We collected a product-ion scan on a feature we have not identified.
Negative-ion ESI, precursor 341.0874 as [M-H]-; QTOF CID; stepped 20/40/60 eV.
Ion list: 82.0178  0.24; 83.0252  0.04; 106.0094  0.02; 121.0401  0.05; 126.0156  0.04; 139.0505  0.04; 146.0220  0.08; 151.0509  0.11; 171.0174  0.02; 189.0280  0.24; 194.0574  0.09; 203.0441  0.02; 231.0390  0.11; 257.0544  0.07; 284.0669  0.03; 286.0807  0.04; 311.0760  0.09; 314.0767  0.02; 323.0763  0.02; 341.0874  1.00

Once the [M-H]- adduct is accounted for, M = 341.0874 + 1.0073 = 342.0947 Da.
Got 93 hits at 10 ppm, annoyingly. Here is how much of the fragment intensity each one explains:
C9H19FN6O3S2 +0.8 ppm, 87%
C11H14F4N4O4 -1.3 ppm, 86%
C14H13F3N4O3 +2.1 ppm, 93%
C12H10N10O3 +2.8 ppm, 90%
For C14H13F3N4O3, m/z 106.0094 corresponds to C6HFN-; C12H10N10O3 offers no such fragment.
On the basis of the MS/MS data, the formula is C14H13F3N4O3 (+2.1 ppm; 9 rings and double bonds).
Explaining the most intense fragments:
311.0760 C13H10F3N4O2-, loss of formaldehyde (CH2O)
257.0544 C11H8F3N2O2-, loss of C3H4N2O
231.0390 C9H6F3N2O2-, loss of C5H6N2O
194.0574 C8H8N3O3-, loss of C6H4F3N
189.0280 C7H4F3N2O-, loss of C7H8N2O2
151.0509 C7H7N2O2-, loss of C7H5F3N2O
146.0220 C6H3F3N-, loss of C8H9N3O3
121.0401 C6H5N2O-, loss of C8H7F3N2O2
82.0178 C3H2N2O-, loss of C11H10F3N2O2
Taken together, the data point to O=C(NC1COCC1Oc1cn[nH]c1)c1ccc(C(F)(F)F)cn1 (C14H13F3N4O3).
